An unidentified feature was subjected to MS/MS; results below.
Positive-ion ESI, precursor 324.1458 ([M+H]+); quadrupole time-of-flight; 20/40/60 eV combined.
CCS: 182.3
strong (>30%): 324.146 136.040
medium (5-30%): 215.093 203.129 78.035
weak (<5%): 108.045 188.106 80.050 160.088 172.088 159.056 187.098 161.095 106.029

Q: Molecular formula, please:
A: C17H17N5O2
Q: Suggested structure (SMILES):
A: Cc1nnc(-c2cccc(NC(=O)c3cccnc3OC)c2)n1C
